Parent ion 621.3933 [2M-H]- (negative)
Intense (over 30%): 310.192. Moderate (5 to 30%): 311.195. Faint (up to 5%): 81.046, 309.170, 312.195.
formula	C19H25N3O
fragments	310.192 C19H24N3O-; 81.046 C4H5N2-
rdbe	9
smiles	c1cn[nH]c1CC(=O)NC(CC1CCCCC1)c1ccccc1
instrument	Bruker timsTOF Pro 2
collision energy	20/40/60 eV combined
ccs	250.0
